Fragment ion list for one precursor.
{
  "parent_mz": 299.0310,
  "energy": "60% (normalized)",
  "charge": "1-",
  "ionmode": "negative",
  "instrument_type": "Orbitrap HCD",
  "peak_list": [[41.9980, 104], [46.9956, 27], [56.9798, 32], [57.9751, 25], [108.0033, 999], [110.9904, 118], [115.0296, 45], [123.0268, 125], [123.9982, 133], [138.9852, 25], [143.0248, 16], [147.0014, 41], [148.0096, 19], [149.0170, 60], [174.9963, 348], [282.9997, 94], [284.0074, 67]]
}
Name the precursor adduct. [M-H]-. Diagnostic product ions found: 41.9980 = cyanate. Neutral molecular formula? C15H12N2OS2. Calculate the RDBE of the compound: 11. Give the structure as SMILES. CSc1cccc(C(=O)Nc2ccc3scnc3c2)c1.
